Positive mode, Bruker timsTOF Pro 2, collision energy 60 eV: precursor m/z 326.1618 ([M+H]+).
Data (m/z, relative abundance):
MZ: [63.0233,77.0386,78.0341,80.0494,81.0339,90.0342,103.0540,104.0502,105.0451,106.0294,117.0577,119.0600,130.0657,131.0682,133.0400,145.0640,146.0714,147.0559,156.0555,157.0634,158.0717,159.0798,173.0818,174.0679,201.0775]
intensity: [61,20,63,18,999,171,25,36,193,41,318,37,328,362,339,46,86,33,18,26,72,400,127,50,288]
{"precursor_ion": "C17H20N5O2+", "fragments": "201.0775 C10H9N4O+, 133.0400 C7H5N2O+, 117.0577 C8H7N+, 105.0451 C6H5N2+, 81.0339 C5H5O+", "formula": "C17H19N5O2", "groups": "urea, pyridine, furan, pyrazole", "smiles": "CCN(Cc1ccco1)C(=O)NCc1ccnc(-n2cccn2)c1"}
